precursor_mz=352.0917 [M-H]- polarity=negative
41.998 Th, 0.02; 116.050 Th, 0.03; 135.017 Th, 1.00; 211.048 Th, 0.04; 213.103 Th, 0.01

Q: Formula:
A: C16H14F3N3O3
Q: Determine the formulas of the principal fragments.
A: 211.048 C10H6F3N2-, 135.017 C4H2F3N2-
Q: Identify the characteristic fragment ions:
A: 41.998 = cyanate
Q: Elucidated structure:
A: O=C(O)C1CCN(C(=O)c2cccc(-n3ccc(C(F)(F)F)n3)c2)C1
Q: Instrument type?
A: Orbitrap ID-X
Q: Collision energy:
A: 60% (normalized)
